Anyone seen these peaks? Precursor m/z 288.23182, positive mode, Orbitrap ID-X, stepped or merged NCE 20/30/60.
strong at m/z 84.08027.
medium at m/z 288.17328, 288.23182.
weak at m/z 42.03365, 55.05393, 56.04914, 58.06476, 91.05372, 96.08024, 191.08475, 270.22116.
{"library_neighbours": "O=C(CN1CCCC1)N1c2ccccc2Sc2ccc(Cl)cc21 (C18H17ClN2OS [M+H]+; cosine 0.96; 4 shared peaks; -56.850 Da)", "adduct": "[M+H]+", "formula": "C19H29NO", "class": "Organonitrogen compounds / Amines", "smiles": "OC(CCN1CCCC1)(c1ccccc1)C1CCCCC1", "name": "PROCYCLIDINE"}
